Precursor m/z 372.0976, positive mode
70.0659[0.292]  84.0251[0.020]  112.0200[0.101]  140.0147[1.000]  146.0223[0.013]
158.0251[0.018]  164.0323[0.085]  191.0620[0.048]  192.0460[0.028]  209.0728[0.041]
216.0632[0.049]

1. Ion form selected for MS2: [M+H]+
2. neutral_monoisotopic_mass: 371.0893
3. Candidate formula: C16H13F4N3O3
4. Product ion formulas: 164.0323 C6H5F3NO+, 140.0147 C6H3FNO2+, 70.0659 C4H8N+
5. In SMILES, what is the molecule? n1cc(F)cc(C(=O)N2CCC(Oc3ccc(C(F)(F)F)cn3)C2)c1O
6. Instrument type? Bruker timsTOF Pro 2
7. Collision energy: 40 eV
8. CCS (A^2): 175.8
